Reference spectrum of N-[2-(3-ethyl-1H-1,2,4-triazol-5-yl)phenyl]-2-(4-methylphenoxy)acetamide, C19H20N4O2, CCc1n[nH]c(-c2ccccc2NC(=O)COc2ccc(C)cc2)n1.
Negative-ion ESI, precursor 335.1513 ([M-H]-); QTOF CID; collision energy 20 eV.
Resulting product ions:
(107.051, 7), (184.088, 4), (187.099, 77), (227.094, 50), (317.141, 3), (335.152, 100)
